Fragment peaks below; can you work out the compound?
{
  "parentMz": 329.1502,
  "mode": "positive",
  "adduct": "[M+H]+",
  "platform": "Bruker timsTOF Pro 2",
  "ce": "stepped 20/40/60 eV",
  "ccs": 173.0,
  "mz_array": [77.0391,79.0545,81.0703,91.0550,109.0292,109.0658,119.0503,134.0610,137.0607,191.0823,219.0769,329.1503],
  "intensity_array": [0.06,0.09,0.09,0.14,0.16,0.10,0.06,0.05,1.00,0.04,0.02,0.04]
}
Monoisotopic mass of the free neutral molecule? 328.1423
Which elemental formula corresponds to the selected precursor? C18H21N2O4+
What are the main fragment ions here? 137.0607 C8H9O2+; 134.0610 C8H8NO+; 119.0503 C8H7O+; 109.0658 C7H9O+; 91.0550 C7H7+; 81.0703 C6H9+; 79.0545 C6H7+; 77.0391 C6H5+
What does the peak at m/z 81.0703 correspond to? C6H9+
Which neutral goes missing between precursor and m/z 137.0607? C10H12N2O2
Substructure-indicative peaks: 77.0391 = phenyl
Which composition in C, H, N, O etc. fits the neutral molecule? C18H20N2O4
How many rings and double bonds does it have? 10
What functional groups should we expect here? amide; benzene ring; furan
What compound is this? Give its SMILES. CNC(=O)C1CN(C(=O)c2occc2C(C)C)c2ccccc2O1
Which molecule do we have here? N-methyl-4-[3-(propan-2-yl)furan-2-carbonyl]-3,4-dihydro-2H-1,4-benzoxazine-2-carboxamide
